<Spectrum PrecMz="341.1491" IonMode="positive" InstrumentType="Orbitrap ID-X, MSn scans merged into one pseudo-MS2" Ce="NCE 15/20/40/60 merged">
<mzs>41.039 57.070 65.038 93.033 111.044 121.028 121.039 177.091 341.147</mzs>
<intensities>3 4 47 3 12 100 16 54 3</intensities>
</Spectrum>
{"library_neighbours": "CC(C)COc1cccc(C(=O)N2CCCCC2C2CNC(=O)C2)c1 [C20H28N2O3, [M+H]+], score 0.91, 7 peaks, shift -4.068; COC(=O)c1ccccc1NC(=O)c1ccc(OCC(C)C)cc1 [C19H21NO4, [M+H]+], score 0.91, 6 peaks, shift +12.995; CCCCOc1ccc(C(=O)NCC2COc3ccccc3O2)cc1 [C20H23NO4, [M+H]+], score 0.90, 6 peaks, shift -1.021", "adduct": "[M+H]+", "formula": "C19H20N2O4", "diagnostic_ions": "57.070 = butyl cation", "rdbe": "11", "smiles": "CCCCOc1ccc(C(=O)NCc2cc(-c3ccco3)on2)cc1"}
